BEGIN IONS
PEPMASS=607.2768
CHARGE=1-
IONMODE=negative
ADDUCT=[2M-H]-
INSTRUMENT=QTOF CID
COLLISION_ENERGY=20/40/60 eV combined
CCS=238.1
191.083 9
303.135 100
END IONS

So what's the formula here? C16H20N2O4
What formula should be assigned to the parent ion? C32H39N4O8-
Label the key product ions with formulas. 303.135 C16H19N2O4-; 191.083 C10H11N2O2-
Groups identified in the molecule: carboxylic acid, amide, pyridine
Which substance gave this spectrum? rac-1-({[(2R,3R)-2-(pyridin-4-yl)oxolan-3-yl]formamido}methyl)cyclobutane-1-carboxylic acid
Identify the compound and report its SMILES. O=C(NCC1(C(=O)O)CCC1)C1CCOC1c1ccncc1
